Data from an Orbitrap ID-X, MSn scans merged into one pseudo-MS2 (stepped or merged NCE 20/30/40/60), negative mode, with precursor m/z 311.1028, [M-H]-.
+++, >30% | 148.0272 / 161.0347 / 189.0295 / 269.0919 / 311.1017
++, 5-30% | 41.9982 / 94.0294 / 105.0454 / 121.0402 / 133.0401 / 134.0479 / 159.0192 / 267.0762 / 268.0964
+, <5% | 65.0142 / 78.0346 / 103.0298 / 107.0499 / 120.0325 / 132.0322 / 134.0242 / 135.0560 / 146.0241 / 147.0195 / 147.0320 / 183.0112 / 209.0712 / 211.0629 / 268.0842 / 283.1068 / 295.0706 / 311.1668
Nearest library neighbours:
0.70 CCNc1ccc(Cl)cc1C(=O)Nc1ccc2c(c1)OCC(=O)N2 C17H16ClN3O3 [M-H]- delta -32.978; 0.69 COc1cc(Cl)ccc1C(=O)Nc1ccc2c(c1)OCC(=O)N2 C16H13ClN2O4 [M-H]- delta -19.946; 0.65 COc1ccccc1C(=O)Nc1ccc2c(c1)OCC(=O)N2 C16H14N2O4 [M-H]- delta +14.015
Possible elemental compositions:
C15H18F2N2OS (-2.3 ppm), C17H16N2O4 (-3.0 ppm), C16H19F2O2P (+3.2 ppm); 27 CHNOPSFCl formulas within 5 ppm
Predicted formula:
C17H16N2O4
Give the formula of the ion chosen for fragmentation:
C17H15N2O4-
Write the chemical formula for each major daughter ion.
269.0919 C15H13N2O3-, 189.0295 C9H5N2O3-, 161.0347 C8H5N2O2-, 148.0272 C7H4N2O2-, 41.9982 CNO-
Structure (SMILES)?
COc1c(C)cccc1C(=O)Nc1ccc2c(c1)NC(=O)CO2
